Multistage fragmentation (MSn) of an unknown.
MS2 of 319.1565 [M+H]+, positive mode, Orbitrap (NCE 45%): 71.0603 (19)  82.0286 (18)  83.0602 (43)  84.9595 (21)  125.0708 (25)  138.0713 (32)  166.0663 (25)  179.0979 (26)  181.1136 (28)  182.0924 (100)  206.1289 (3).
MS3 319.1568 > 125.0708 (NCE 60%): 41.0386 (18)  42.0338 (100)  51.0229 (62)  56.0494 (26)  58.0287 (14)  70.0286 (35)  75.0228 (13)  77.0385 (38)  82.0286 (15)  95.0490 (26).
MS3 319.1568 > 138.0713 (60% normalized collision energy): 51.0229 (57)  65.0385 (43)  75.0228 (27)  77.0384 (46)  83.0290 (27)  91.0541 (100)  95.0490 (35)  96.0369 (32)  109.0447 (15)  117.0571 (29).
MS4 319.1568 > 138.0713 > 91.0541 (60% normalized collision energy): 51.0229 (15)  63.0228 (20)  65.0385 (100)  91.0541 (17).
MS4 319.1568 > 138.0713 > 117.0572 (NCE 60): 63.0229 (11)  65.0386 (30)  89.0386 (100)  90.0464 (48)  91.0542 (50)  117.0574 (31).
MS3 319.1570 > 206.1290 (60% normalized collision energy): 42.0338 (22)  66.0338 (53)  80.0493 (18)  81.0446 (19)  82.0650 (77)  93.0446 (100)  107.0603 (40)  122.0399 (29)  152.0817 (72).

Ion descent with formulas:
C16H20FN4O2+ -(C8H11N3O2)-> C8H9FN+ -(CH2FN)-> C7H7+
C16H20FN4O2+ -(C8H11N3O2)-> C8H9FN+ -(FH2)-> C8H7N+
Molecular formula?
C16H19FN4O2
Annotated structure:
c1c(N2CCN(c3ccccc3F)CC2)n(C)c(=O)n(C)c1=O
